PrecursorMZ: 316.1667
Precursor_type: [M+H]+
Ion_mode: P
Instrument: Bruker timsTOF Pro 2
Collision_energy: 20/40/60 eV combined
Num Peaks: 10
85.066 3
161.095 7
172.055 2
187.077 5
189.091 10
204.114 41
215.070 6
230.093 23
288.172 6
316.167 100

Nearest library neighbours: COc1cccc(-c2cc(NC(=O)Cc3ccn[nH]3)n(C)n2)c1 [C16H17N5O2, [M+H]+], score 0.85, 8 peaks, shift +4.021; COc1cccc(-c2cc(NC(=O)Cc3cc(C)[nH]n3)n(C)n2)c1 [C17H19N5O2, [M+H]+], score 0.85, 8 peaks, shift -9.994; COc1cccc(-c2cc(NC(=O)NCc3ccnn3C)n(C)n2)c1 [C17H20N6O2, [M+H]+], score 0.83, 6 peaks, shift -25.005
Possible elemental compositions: C17H21N3O3 (+3.6 ppm), C15H18FN7 (-4.3 ppm), C11H22N7O2P (+6.9 ppm), C12H19F2N7O (-7.9 ppm), C17H24ClF2N (+9.2 ppm); 33 CHNOPSFCl formulas within 10 ppm
What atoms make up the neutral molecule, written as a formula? C17H21N3O3
Substructure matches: amide; methoxy; benzene ring; pyrazole
Output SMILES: COc1cccc(-c2cc(NC(=O)C3OCCC3C)n(C)n2)c1
So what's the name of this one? N-[3-(3-methoxyphenyl)-1-methyl-1H-pyrazol-5-yl]-3-methyloxolane-2-carboxamide
